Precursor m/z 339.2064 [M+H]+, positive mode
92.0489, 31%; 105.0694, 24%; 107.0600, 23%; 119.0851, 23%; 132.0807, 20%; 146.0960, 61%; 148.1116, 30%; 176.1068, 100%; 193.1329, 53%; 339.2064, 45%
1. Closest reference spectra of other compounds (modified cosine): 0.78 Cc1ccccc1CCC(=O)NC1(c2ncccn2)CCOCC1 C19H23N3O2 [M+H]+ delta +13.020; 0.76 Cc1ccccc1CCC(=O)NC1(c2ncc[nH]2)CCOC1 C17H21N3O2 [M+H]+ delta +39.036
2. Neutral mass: 338.1994
3. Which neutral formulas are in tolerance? C11H24F2N8O2 (+0.3 ppm), C21H26N2O2 (-0.9 ppm), C14H26N8S (-2.9 ppm), C16H26F4N2O (+2.9 ppm), C18H27FN2O3 (-4.3 ppm); 13 CHNOPSFCl formulas within 5 ppm
4. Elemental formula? C21H26N2O2
5. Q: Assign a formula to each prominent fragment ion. 193.1329 C11H17N2O+, 176.1068 C11H14NO+, 146.0960 C10H12N+
6. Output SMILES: Cc1ccccc1CCC(=O)NC(c1cccnc1)C1CCOCC1
7. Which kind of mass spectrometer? Orbitrap ID-X
8. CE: NCE 45%
